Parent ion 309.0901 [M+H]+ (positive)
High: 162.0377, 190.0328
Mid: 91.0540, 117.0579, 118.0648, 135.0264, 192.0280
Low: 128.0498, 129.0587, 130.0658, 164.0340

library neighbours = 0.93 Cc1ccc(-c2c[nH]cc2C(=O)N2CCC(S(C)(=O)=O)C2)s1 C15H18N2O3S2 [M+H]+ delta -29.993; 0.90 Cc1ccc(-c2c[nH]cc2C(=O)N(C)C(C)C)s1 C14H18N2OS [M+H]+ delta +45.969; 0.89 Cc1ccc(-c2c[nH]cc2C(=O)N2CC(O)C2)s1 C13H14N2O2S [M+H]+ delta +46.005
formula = C14H16N2O4S
precursor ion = C14H17N2O4S+
smiles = COC(=O)C(CO)NC(=O)c1cc(C)sc1-n1cccc1
instrument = Bruker timsTOF Pro 2
collision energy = 20/40/60 eV combined
ccs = 164.9
